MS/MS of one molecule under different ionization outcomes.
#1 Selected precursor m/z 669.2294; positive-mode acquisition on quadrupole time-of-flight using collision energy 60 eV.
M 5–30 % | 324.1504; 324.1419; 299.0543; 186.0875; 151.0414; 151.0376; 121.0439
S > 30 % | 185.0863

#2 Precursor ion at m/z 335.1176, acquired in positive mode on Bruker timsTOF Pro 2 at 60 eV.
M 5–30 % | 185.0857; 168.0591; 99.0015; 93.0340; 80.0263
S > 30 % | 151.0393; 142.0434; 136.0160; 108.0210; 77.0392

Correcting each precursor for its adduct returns 334.1111 from 669.2294 as [2M+H]+; 334.1103 from 335.1176 as [M+H]+.
Q: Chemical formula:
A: C15H18N4O3S
Q: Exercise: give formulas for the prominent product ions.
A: from the [M+H]+ precursor, 185.0857 C7H13N4S+, 151.0393 C8H7O3+, 142.0434 C5H8N3S+, 93.0340 C6H5O+, 77.0392 C6H5+
Q: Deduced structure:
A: Oc1c(OC)cccc1C(=O)N1CCN(c2nnc(C)s2)CC1
